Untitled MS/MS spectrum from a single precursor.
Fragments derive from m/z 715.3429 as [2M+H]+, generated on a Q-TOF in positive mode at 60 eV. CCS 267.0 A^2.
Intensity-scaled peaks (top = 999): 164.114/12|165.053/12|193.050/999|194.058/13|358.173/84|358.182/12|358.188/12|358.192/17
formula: C19H23N3O4
smiles: COc1cc(C(=O)N2CCC(Cc3ncc[nH]3)CC2)cc2c1OCCO2
